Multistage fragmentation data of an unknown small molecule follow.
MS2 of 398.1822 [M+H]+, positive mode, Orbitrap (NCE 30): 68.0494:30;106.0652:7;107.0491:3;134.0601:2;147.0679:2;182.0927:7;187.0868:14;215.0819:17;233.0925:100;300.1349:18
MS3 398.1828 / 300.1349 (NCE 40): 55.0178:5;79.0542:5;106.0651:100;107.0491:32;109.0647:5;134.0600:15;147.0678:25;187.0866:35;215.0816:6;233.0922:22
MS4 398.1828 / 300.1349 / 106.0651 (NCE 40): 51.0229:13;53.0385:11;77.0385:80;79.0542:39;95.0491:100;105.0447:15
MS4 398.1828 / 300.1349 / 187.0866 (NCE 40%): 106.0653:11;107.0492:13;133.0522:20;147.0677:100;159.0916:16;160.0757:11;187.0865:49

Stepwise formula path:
C20H24N5O4+, minus C4H6N2O gives C16H18N3O3+, minus C9H10N2O3 gives C7H8N+
C20H24N5O4+, minus C4H6N2O gives C16H18N3O3+, minus C5H7NO2 gives C11H11N2O+
{"formula": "C20H23N5O4", "smiles": "CCc1nnc(C2CC(O)CN2C(=O)C2=NN(c3cccc(C)c3)C(=O)CC2)o1"}
